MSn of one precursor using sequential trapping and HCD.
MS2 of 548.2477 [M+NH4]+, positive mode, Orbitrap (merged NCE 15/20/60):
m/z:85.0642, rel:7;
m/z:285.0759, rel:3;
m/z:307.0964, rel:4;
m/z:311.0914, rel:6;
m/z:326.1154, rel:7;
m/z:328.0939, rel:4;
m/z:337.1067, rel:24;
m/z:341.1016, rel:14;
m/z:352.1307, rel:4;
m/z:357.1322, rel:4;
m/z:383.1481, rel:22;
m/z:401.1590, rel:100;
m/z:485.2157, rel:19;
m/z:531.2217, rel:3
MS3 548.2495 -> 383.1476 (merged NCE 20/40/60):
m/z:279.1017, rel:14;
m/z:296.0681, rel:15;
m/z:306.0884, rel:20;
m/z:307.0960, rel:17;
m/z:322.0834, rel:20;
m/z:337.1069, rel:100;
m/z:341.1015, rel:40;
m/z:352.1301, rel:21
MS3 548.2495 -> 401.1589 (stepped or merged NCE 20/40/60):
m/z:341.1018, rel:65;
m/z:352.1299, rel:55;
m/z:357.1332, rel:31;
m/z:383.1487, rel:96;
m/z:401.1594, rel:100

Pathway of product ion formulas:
C28H38NO10+ -(C6H15NO4)-> C22H23O6+
C28H38NO10+ -(C6H13NO3)-> C22H25O7+
Q: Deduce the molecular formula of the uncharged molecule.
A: C28H34O10
Q: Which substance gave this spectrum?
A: Gomisin D
Q: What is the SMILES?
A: COc1cc2c(c(OC)c1OC)-c1c3cc4c(c1OCC(C)C(C)(O)C(=O)OC2C(C)(O)C(C)C3)OCO4
Q: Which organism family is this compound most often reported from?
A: Schisandraceae
